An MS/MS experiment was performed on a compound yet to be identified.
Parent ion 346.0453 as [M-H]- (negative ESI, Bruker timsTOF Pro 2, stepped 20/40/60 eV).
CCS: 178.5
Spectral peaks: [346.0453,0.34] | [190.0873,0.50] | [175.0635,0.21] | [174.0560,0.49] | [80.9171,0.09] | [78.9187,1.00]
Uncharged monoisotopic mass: 347.0521. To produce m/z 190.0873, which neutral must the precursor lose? C6H5Br. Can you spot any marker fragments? 78.9187 = bromide. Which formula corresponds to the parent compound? C17H18BrNO2. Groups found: amide, phenol, benzene ring, aryl bromide. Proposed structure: CC(C)(C)c1ccc(O)c(NC(=O)c2ccccc2Br)c1.
